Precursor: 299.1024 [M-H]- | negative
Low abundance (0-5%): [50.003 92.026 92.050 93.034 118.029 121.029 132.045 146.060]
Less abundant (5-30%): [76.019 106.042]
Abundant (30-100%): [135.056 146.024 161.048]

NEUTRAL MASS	300.1110
FORMULA	C16H16N2O4
GROUPS	carboxylic acid; amide; methoxy; benzene ring; pyridine
SMILES	COc1cccc(CN(C)C(=O)c2ccc(C(=O)O)cn2)c1
INSTRUMENT	Orbitrap ID-X
COLLISION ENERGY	60% (normalized)
